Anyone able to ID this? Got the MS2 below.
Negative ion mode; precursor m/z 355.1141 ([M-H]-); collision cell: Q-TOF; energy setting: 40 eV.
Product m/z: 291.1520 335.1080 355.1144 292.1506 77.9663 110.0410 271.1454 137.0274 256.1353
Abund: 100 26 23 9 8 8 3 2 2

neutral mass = 356.1206
precursor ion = C16H20FN2O4S-
fragments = 335.1080 C16H19N2O4S-, 110.0410 C6H5FN-, 77.9663 NO2S-
formula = C16H21FN2O4S
groups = amide; sulfonamide; benzene ring; pyrrolidine; aryl fluoride
smiles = CC1N(C(=O)c2ccc(S(N)(=O)=O)c(F)c2)CCC12CCOCC2
